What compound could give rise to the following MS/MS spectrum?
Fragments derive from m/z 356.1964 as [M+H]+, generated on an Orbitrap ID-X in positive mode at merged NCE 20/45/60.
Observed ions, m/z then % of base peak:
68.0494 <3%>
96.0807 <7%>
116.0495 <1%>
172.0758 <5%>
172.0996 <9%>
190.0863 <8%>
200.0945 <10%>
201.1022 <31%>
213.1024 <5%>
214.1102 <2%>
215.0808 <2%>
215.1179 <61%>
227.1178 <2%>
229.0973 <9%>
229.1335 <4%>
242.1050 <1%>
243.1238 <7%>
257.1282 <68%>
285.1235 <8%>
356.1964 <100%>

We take [M+H]+, so the intact neutral weighs 356.1964 - 1.0073 = 355.1891 Da.
Filtering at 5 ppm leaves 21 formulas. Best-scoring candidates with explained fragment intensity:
C10H23F2N9O3 -0.2 ppm, 89%
C20H25N3O3 -1.3 ppm, 96%
C11H27FN7O3P -1.6 ppm, 92%
C13H22FN9O2 +3.0 ppm, 88%
Selected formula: C20H25N3O3 (error -1.3 ppm, RDBE 10).
Peak-by-peak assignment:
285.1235 C16H17N2O3+, loss of pyrrolidine (C4H9N)
257.1282 C15H17N2O2+, loss of C5H9NO
229.0973 C13H13N2O2+, loss of C7H13NO
215.1179 C13H15N2O+, loss of C7H11NO2
213.1024 C13H13N2O+, loss of C7H13NO2
201.1022 C12H13N2O+, loss of C8H13NO2
200.0945 C12H12N2O+, loss of C8H14NO2
172.0996 C11H12N2+, loss of C9H14NO3
96.0807 C6H10N+, loss of C14H16N2O3
These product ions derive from COc1ccc2c(C)cc(N3CCOC(C(=O)N4CCCC4)C3)nc2c1, molecular formula C20H25N3O3.
